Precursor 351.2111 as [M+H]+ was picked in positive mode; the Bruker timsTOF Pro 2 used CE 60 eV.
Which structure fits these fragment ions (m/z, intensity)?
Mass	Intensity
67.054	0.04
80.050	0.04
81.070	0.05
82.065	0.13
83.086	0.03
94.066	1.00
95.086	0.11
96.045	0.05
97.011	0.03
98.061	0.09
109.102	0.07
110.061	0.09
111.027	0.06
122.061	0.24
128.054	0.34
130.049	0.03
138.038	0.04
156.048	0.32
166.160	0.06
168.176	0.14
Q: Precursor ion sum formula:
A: C19H31N2O2S+
Q: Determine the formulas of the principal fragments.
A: 168.176 C11H22N+, 156.048 C7H10NOS+, 128.054 C6H10NS+, 122.061 C7H8NO+, 94.066 C6H8N+
Q: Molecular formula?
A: C19H30N2O2S
Q: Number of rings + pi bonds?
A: 6
Q: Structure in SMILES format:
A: CC12CCC(=O)N1C(C(=O)N1CCCC3(CCCCCC3)C1)CS2
